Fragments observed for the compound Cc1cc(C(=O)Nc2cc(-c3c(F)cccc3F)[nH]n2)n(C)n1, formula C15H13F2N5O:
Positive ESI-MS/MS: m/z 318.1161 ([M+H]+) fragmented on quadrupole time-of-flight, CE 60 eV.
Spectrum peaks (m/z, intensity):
1) 97.0769;42 [C5H9N2+]
2) 123.0560;100 [C6H7N2O+]
3) 125.0203;23
4) 127.0339;32
5) 140.0322;13
6) 147.0360;32
7) 151.0361;85
8) 152.0335;27
9) 154.0443;27
10) 160.0437;16
11) 175.0311;16
12) 222.0477;26 [C10H6F2N3O+]
